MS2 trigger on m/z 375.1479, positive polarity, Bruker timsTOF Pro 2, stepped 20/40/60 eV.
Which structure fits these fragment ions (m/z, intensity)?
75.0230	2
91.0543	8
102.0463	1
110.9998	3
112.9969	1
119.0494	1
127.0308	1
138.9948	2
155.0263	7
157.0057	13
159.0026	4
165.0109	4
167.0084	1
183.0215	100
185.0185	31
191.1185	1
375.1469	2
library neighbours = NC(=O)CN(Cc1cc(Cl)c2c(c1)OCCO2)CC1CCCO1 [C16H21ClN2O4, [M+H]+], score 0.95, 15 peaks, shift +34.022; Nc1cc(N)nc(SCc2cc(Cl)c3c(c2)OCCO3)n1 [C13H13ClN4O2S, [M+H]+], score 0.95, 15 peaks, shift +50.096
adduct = [M+H]+
neutral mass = 374.1397
formula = C20H23ClN2O3
fragments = 183.0215 C9H8ClO2+, 165.0109 C9H6ClO+, 157.0057 C7H6ClO2+, 155.0263 C8H8ClO+, 110.9998 C6H4Cl+, 91.0543 C7H7+
groups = amide, secondary amine, benzene ring, aryl chloride
smiles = CCCC(=O)Nc1cccc(CNCc2cc(Cl)c3c(c2)OCCO3)c1
name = N-[3-({[(8-chloro-2,3-dihydro-1,4-benzodioxin-6-yl)methyl]amino}methyl)phenyl]butanamide
